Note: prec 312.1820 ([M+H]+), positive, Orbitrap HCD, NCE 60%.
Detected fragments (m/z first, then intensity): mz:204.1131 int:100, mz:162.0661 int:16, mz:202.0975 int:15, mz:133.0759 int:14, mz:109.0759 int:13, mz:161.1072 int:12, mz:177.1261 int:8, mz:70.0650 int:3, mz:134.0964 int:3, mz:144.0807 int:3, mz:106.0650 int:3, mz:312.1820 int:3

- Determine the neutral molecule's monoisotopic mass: 311.1746
- Which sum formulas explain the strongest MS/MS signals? 204.1131 C11H14N3O+, 202.0975 C11H12N3O+, 177.1261 C10H15N3+, 162.0661 C8H8N3O+, 161.1072 C10H13N2+, 133.0759 C8H9N2+, 109.0759 C6H9N2+, 70.0650 C4H8N+
- Anyone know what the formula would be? C17H21N5O
- Identify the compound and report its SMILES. c1nc(CC)cc(C(=O)NCc2ccnc(N3CCCC3)c2)n1
